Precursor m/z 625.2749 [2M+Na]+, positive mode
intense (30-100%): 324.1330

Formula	C16H19N3O3
Instrument	Bruker timsTOF Pro 2
Collision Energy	20 eV
Ccs	248.9
